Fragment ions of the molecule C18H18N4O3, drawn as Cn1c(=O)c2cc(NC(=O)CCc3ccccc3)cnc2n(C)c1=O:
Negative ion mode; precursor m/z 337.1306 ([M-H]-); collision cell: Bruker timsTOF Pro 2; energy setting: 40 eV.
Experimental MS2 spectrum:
strong (>30%): 190.049 205.073
medium (5-30%): 217.037 245.068 337.132
weak (<5%): 160.013 294.125
CCS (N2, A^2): 187.3
